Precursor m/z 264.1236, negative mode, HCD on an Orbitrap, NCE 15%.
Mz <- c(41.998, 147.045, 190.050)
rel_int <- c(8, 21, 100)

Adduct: [M-H]-
Formula: C14H19NO4
Smiles: CC(C)(C)OC(=O)NC(Cc1ccccc1)C(=O)O
